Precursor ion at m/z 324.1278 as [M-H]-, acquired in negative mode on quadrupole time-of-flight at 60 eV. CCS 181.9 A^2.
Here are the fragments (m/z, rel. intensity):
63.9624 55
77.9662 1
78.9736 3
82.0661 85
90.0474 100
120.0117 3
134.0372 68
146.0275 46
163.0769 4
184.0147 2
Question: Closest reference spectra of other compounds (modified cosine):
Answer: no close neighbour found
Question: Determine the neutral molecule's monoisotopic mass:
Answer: 325.1348
Question: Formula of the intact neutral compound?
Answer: C16H23NO4S
Question: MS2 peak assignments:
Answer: 163.0769 C10H11O2-, 146.0275 C5H8NO2S-, 134.0372 C8H6O2-, 90.0474 C7H6-, 82.0661 C5H8N-, 78.9736 HNO2S-, 63.9624 O2S-
Question: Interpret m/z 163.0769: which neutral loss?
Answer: C6H11NO2S
Question: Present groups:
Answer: ester, sulfonamide, benzene ring
Question: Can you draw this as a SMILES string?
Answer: CCOC(=O)c1ccc(CS(=O)(=O)NC(C)(C)C2CC2)cc1
